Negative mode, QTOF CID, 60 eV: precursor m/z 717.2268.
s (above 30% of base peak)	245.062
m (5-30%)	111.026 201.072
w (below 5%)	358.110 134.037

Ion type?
[2M-H]-
Elemental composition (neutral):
C19H18FNO5
Ion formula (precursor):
C38H35F2N2O10-
Candidate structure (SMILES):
O1CCN(C(=O)c2cccc(COc3cccc(F)c3)c2)C(C(=O)O)C1
Identify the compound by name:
4-{3-[(3-fluorophenoxy)methyl]benzoyl}morpholine-3-carboxylic acid
